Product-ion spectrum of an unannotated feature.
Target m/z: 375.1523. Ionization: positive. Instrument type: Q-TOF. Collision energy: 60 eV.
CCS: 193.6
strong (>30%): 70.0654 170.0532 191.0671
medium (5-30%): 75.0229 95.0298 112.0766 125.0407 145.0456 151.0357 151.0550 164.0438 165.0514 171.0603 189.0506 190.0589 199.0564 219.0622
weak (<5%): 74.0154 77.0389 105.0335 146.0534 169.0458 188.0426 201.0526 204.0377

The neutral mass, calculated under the [M+H]+ assumption, is 375.1523 - 1.0073 = 374.1450 Da.
Candidate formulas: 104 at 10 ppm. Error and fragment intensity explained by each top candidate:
C13H20F2N8OS +0.4 ppm, 99%
C20H20F2N2O3 +2.2 ppm, 100%
C18H22F4N2S +2.8 ppm, 93%
Assigned: C20H20F2N2O3; ppm error +2.2; rings + double bonds 11.
How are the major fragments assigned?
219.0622 C13H9F2O+, loss of C7H12N2O2
191.0671 C12H9F2+, loss of C8H12N2O3
190.0589 C12H8F2+, loss of C8H13N2O3
189.0506 C12H7F2+, loss of C8H14N2O3
171.0603 C12H8F+, loss of C8H13FN2O3
170.0532 C12H7F+, loss of C8H14FN2O3
112.0766 C6H10NO+, loss of C14H11F2NO2
75.0229 C6H3+, loss of C14H18F2N2O3
70.0654 C4H8N+, loss of C16H13F2NO3; pyrrolinium (proline/pyrrolidine immonium)
Fragment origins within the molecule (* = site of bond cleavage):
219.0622 *Cc1ccc(Oc2ccccc2F)c(F)c1
112.0766 *C1CCCN1C(C)=O
75.0229 *c1ccccc1*
70.0654 *C1CCCN1*
Match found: C20H20F2N2O3 / CC(=O)N1CCCC1C(=O)NCc1ccc(Oc2ccccc2F)c(F)c1
WARNING: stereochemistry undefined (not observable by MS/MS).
